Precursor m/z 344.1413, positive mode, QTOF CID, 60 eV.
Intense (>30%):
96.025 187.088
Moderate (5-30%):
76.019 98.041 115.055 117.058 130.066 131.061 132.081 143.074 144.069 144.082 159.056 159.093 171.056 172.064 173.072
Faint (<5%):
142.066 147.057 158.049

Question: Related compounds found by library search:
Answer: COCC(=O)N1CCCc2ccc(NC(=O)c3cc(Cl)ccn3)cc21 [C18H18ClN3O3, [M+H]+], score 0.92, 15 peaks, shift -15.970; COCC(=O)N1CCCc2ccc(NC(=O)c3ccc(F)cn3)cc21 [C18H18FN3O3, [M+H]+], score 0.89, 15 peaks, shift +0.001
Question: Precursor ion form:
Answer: [M+H]+
Question: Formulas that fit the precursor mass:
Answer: C18H18FN3O3 (+2.3 ppm), C10H19F6N3O3 (+2.8 ppm), C12H23ClFN3O5 (+8.7 ppm); 59 CHNOPSFCl formulas within 10 ppm
Question: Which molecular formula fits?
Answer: C18H18FN3O3
Question: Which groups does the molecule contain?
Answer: amide, methoxy, benzene ring, pyridine, aryl fluoride
Question: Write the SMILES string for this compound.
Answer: COCC(=O)N1CCCc2ccc(NC(=O)c3ncccc3F)cc21
